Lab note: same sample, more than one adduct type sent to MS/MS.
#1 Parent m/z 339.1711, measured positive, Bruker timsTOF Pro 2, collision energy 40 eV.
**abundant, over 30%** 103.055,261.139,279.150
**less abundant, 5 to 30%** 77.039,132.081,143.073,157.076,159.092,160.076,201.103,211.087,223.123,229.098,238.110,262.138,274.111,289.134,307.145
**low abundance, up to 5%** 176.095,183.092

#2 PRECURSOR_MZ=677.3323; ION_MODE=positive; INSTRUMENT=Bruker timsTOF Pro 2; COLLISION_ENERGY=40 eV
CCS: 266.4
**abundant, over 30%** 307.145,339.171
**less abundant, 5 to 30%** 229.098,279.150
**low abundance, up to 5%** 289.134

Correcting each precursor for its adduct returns 338.1638 from 339.1711 as [M+H]+, 338.1625 from 677.3323 as [2M+H]+.
1. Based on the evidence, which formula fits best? C20H22N2O3
2. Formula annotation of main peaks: from the [M+H]+ precursor, 307.145 C19H19N2O2+; 289.134 C19H17N2O+; 279.150 C18H19N2O+; 261.139 C18H17N2+; 103.055 C8H7+
3. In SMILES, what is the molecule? COC(C)(C(=O)Nc1ccc2c(c1)CCCC(=O)N2)c1ccccc1
